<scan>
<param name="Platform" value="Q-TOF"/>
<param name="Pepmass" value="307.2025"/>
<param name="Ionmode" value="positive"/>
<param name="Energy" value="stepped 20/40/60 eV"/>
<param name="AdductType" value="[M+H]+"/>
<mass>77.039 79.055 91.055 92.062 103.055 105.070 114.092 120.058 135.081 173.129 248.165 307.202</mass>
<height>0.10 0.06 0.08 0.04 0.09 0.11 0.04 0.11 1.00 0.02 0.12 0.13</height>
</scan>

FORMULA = C17H26N2O3
GROUPS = amide; methoxy; tertiary amine; benzene ring; pyrrolidine
SMILES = CNC(=O)C1(COC)CCCN1Cc1ccc(C)c(OC)c1
